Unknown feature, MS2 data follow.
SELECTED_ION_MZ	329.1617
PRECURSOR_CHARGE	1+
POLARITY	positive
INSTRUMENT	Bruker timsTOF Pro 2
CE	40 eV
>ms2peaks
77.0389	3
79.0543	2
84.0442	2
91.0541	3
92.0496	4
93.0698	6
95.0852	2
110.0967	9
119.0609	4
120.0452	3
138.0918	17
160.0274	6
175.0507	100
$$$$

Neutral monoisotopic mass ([M+H]+): 329.1617 - 1.0073 = 328.1544 Da
Within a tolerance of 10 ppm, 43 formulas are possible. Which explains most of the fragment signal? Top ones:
C17H20N4O3 +2.7 ppm, 100%
C12H21ClN8O +5.3 ppm, 100%
C11H21N8O2P +5.8 ppm, 100%
C10H17FN10O2 +7.4 ppm, 100%
Parsimony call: C17H20N4O3 (+2.7 ppm, RDBE 10) beats C12H21ClN8O, which covers the fragments equally but needs more heteroatom kinds.
Assigned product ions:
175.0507 C9H7N2O2+, loss of C8H14N2O
160.0274 C8H4N2O2+, loss of C9H17N2O
138.0918 C8H12NO+, loss of C9H9N3O2
110.0967 C7H12N+, loss of C10H9N3O3
93.0698 C7H9+, loss of C10H12N4O3
Structural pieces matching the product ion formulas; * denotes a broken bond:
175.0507 *C(=O)c1n[nH]c2c(OC)cccc12
160.0274 *Oc1cccc2c(C(*)=O)n[nH]c12
138.0918 *C1CCC(=O)NC1C1CC1
Identity: N-[(2S,3R)-2-cyclopropyl-6-oxopiperidin-3-yl]-7-methoxy-1H-indazole-3-carboxamide, C17H20N4O3, structure COc1cccc2c(C(=O)NC3CCC(=O)NC3C3CC3)n[nH]c12.
